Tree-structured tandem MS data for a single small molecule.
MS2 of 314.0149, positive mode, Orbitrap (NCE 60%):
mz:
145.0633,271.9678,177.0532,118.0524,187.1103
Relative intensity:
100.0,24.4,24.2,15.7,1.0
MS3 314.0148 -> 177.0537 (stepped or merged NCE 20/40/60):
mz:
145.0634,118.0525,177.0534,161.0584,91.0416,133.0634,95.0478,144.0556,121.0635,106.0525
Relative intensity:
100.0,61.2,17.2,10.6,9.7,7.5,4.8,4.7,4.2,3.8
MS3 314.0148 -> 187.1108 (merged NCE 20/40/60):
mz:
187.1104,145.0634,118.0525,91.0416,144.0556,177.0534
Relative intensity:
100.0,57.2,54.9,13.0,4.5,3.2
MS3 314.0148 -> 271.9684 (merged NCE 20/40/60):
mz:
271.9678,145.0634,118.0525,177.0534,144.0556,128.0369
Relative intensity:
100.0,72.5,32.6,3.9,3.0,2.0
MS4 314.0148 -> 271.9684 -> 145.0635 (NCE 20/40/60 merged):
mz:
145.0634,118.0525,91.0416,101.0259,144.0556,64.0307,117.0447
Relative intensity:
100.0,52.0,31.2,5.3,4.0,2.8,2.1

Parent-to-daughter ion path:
C11H13IN3+ -(I)-> C11H13N3+
C11H13IN3+ -(C3H6)-> C8H7IN3+ -(I)-> C8H7N3+
1. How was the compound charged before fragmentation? [M+H]+
2. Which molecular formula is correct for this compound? C11H12IN3
3. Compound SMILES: CC(C)Nc1ncnc2ccc(I)cc12
